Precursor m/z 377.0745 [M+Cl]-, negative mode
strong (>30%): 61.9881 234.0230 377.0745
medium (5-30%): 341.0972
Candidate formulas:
C18H16ClFN4 (+1.0 ppm), C14H17F2N4O2P (-1.8 ppm), C8H14ClF3N10 (+2.2 ppm), C18H18N2O3S (+3.8 ppm); 44 CHNOPSFCl formulas within 5 ppm
Molecular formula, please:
C18H18N2O3S
Fragment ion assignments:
341.0972 C18H17N2O3S-; 234.0230 C11H8NO3S-
What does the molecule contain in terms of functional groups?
alcohol, urea, benzene ring, furan, thiophene
Structure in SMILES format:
Cc1ccccc1NC(=O)NCC(O)c1ccc(-c2ccco2)s1
Instrument:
Orbitrap ID-X
Energy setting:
NCE 15
